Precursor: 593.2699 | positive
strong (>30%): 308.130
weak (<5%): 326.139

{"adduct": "[2M+Na]+", "formula": "C14H23NO3S", "instrument": "Bruker timsTOF Pro 2", "collision_energy": "40 eV", "ccs": "252.5"}
